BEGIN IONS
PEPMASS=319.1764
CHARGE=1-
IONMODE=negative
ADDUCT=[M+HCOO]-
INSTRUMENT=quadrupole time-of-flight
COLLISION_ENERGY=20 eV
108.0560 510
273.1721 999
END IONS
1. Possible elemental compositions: C10H22F4N4 (+0.5 ppm), C14H26O5 (+0.6 ppm), C15H30S2 (-2.5 ppm), C15H22N4O (-4.2 ppm); 8 CHNOPSFCl formulas within 10 ppm
2. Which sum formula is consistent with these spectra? C15H22N4O
3. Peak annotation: 273.1721 C15H21N4O-, 108.0560 C5H6N3-
4. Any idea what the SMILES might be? O=C(NCCn1cnnc1C1CC1)C1CC12CCCC2
